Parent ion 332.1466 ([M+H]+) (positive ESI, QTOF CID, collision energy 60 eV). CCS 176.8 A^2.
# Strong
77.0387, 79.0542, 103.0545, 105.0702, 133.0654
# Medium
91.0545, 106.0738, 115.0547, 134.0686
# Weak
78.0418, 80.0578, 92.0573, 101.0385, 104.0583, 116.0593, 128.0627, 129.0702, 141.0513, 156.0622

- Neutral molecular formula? C19H19F2NO2
- Output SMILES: CC(F)(F)c1cccc(NC(=O)CC2OCCc3ccccc32)c1
- Any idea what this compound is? N-[3-(1,1-difluoroethyl)phenyl]-2-(3,4-dihydro-1H-2-benzopyran-1-yl)acetamide
